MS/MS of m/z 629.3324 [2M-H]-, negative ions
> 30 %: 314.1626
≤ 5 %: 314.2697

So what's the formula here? C16H21N5O2
Instrument: Bruker timsTOF Pro 2
Which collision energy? 20 eV
Collision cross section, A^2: 248.2
